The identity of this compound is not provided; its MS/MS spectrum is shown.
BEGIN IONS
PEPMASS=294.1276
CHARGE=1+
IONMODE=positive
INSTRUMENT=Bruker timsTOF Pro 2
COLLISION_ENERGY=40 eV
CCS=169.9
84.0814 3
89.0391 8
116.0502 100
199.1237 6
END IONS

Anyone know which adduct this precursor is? [M+H]+. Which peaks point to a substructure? 84.0814 = tetrahydropyridinium (piperidine type). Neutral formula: C14H19N3O2S. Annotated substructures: secondary amine; nitrile; sulfonamide; benzene ring; piperidine. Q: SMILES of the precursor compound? CNC1CCCN(S(=O)(=O)Cc2cccc(C#N)c2)C1.
